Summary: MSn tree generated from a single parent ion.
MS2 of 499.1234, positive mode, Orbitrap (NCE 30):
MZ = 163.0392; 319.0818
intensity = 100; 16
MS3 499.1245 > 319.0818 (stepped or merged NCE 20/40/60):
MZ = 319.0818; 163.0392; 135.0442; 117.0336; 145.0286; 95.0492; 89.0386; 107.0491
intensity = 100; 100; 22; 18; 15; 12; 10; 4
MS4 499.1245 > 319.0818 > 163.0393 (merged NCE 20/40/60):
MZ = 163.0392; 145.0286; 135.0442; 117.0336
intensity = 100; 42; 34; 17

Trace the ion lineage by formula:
C25H23O11+ -(C9H8O4)-> C16H15O7+ -(C7H8O4)-> C9H7O3+
Adduct: [M+H-H2O]+
Formula: C25H24O12
Np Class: Shikimates and Phenylpropanoids / Phenylpropanoids (C6-C3) / Cinnamic acids and derivatives
Smiles: OC1C(OC(=O)C=Cc2ccc(O)c(O)c2)CC(O)(C(=O)O)CC1OC(=O)C=Cc1ccc(O)c(O)c1
Name: Dicaffeoylquinic acid
